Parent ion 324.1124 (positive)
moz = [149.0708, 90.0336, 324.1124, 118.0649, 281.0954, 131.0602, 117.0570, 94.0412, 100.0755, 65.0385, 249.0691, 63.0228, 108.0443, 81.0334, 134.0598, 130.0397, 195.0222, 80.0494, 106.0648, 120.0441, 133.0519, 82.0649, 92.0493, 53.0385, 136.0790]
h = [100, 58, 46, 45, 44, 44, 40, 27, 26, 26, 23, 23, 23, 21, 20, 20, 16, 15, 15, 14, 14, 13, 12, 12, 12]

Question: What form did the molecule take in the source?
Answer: [M+H]+
Question: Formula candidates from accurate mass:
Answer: C13H17N5O3S (-0.3 ppm), C16H13F4N3 (+1.7 ppm), C12H21NO7S (+3.9 ppm), C15H18ClF4N (-3.9 ppm); 26 CHNOPSFCl formulas within 5 ppm
Question: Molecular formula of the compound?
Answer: C13H17N5O3S
Question: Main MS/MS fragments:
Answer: 130.0397 C7H4N3+, 100.0755 C5H10NO+, 82.0649 C5H8N+, 81.0334 C5H5O+, 80.0494 C5H6N+, 65.0385 C5H5+, 63.0228 C5H3+, 53.0385 C4H5+
Question: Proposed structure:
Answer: Cn1nnnc1-c1cccc(S(=O)(=O)N2CCC(CO)C2)c1
Question: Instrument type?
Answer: Orbitrap ID-X, MSn scans merged into one pseudo-MS2
Question: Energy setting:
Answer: stepped or merged NCE 20/30/40/60
